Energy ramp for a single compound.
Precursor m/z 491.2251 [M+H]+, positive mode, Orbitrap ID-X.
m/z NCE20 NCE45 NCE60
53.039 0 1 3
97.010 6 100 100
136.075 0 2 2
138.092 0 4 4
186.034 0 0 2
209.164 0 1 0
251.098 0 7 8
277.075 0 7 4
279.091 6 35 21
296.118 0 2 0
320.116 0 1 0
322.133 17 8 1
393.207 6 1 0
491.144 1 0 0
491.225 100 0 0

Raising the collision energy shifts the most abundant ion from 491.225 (C23H35N6O2S2+) to 97.010 (C5H5S+).
Question: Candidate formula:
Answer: C23H34N6O2S2
Question: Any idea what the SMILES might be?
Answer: CCCCN(CCNC(=O)C1CCCN(c2nnc(N3CCCC3=O)s2)C1)Cc1cccs1
